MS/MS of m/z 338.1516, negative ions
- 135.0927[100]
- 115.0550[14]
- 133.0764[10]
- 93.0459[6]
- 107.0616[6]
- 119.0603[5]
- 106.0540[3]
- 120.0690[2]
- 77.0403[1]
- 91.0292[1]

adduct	[M-H]-
candidate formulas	C14H24F3N3OS (-1.0 ppm), C19H21N3O3 (+1.7 ppm), C15H25F3NO2P (+4.1 ppm), C12H18FN9O2 (+6.3 ppm); 43 CHNOPSFCl formulas within 10 ppm
formula	C19H21N3O3
precursor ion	C19H20N3O3-
fragments	135.0927 C8H11N2-, 133.0764 C8H9N2-, 119.0603 C7H7N2-, 115.0550 C9H7-, 93.0459 C5H5N2-
smiles	c1(C(C)C)ncc(C(=O)NC2CC(C(=O)O)c3ccccc32)c(C)n1
instrument	Bruker timsTOF Pro 2
collision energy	60 eV
ccs	187.7
